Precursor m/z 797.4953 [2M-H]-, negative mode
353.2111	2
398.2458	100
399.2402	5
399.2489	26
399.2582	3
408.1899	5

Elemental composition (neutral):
C23H33N3O3
Structure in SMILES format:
O=C(C1CCCCC1)N1CCC(NC(=O)N(Cc2cccc(O)c2)C2CC2)CC1
Which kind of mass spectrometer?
Bruker timsTOF Pro 2
Which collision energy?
40 eV
CCS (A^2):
282.2
